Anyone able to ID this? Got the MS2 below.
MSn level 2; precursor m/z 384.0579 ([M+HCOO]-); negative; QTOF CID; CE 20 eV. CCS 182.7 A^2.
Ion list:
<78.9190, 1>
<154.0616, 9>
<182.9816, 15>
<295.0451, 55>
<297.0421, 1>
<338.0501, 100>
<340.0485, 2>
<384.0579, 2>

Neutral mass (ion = [M+HCOO]-): 384.0579 - 44.9982 = 339.0597 Da.
Elemental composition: C14H18BrN3O2, +4.3 ppm, RDBE 7.
Can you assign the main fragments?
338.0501 C14H17BrN3O2-, loss of formic acid from the adduct (CH2O2)
295.0451 C13H16BrN2O-, loss of C2H3NO3
182.9816 C8H8Br-, loss of C7H11N3O4
154.0616 C6H8N3O2-, loss of C9H11BrO2
Substructure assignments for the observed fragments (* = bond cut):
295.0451 *N1CCC(NC(=O)Cc2ccc(Br)cc2C)C1
182.9816 *Cc1ccc(Br)cc1C
154.0616 *C(=O)NC1CCN(C(N)=O)C1
Confirmed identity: 3-[2-(4-bromo-2-methylphenyl)acetamido]pyrrolidine-1-carboxamide, C14H18BrN3O2, Cc1cc(Br)ccc1CC(=O)NC1CCN(C(N)=O)C1
